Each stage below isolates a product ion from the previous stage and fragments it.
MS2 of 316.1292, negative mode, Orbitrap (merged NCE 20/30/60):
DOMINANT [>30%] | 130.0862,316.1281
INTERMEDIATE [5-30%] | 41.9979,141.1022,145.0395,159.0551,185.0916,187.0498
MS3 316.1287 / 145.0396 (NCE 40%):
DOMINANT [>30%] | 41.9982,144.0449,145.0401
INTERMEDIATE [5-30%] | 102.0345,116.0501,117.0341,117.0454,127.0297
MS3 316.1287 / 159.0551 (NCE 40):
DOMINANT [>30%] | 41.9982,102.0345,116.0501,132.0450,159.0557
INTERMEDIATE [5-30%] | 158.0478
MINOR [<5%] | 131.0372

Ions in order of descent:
C16H18N3O4-, minus C7H11NO3 gives C9H7N2O-
Question: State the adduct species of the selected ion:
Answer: [M-H]-
Question: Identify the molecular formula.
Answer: C16H19N3O4
Question: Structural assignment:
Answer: CC(C)CC(NC(=O)Cn1ncc2ccccc2c1=O)C(=O)O
